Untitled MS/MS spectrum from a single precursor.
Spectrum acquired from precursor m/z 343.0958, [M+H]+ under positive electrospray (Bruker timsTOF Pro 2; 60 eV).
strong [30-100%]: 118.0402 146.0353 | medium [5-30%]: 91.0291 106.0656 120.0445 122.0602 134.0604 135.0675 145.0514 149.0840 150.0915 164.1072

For [M+H]+ the neutral molecule weighs 343.0958 - 1.0073 = 342.0885.
Formula: C17H15ClN4O2, +0.5 ppm, RDBE 12 (one of 103 candidates at 10 ppm).
Formulas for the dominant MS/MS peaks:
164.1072 C10H14NO+, loss of C7H2ClN3O
146.0353 C7H4N3O+, loss of C10H12ClNO
145.0514 C7H5N4+, loss of C10H11ClO2
134.0604 C8H8NO+, loss of C9H8ClN3O
118.0402 C6H4N3+, loss of C11H12ClNO2
Result: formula C17H15ClN4O2, SMILES O=C(c1cn2cccnc2n1)N1CCOC(c2ccccc2Cl)C1
